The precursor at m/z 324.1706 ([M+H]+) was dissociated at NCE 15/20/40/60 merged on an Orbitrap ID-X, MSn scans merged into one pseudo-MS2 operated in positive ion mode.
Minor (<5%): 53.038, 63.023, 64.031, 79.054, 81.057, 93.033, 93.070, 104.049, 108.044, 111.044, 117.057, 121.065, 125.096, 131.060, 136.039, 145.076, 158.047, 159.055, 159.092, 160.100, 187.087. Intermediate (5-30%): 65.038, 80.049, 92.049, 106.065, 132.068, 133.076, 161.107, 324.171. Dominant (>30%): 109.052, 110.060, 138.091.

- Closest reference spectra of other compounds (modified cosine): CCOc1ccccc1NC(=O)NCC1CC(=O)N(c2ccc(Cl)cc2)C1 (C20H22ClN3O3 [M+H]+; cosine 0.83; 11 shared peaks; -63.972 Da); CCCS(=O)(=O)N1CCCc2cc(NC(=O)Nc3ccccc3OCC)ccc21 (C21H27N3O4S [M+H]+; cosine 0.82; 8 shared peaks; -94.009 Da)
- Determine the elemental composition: C19H21N3O2
- Peak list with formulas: 138.091 C8H12NO+, 110.060 C6H8NO+, 109.052 C6H7NO+, 80.049 C5H6N+, 65.038 C5H5+
- Give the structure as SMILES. CCOc1ccccc1NC(=O)Nc1cn(CC)c2ccccc12
